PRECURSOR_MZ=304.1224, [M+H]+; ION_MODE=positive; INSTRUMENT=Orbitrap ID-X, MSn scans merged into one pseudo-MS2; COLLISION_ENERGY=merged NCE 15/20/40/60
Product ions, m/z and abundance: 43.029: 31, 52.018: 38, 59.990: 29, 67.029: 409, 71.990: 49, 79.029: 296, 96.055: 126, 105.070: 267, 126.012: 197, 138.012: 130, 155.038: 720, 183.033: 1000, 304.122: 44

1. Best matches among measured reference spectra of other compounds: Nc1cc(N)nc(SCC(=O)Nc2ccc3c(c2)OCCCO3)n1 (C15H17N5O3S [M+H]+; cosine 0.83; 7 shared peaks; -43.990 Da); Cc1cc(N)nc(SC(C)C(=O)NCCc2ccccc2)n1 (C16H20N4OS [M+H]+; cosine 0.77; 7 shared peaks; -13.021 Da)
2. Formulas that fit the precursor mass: C14H17N5OS (-0.8 ppm), C8H16F3N5O4 (-1.0 ppm), C12H19FN3O3P (+1.0 ppm), C11H23F2NO2S2 (+4.3 ppm); 19 CHNOPSFCl formulas within 5 ppm
3. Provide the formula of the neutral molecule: C14H17N5OS
4. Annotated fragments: 183.033 C6H7N4OS+; 155.038 C5H7N4S+; 138.012 C5H4N3S+; 126.012 C4H4N3S+; 105.070 C8H9+; 96.055 C4H6N3+; 79.029 C4H3N2+; 71.990 C2H2NS+
5. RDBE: 9
6. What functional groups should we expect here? amide, thioether, benzene ring, pyrimidine
7. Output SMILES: CC(NC(=O)CSc1nc(N)cc(N)n1)c1ccccc1
